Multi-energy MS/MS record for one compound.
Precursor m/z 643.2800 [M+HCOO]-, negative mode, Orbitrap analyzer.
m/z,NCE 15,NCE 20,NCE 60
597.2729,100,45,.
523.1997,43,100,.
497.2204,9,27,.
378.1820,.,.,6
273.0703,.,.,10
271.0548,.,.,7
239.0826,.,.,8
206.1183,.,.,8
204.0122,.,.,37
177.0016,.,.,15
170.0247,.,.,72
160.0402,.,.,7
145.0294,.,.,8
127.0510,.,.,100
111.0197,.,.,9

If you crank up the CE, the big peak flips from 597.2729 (C31H41N4O6S-) to 127.0510 (C5H7N2O2-).
FRAGMENTS	597.2729 C31H41N4O6S-, 204.0122 C10H6NO2S-, 127.0510 C5H7N2O2-
FORMULA	C31H42N4O6S
SMILES	CC(C(=O)NC(C(=O)N1CCCC1c1nc(C(=O)c2cccc(O)c2)cs1)C1CCCCC1)N(C)C(=O)OC(C)(C)C
NAME	cIAP1 ligand 1
